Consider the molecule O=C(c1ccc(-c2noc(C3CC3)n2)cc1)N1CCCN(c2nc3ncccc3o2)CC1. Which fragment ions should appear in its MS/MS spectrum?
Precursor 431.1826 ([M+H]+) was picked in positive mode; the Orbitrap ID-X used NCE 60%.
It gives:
213.0658 ... 100 (C12H9N2O2+)
69.0331 ... 34 (C4H5O+)
146.0233 ... 16
115.0539 ... 5
145.0393 ... 5 (C8H5N2O+)
185.0707 ... 4 (C11H9N2O+)
130.0649 ... 3 (C9H8N+)
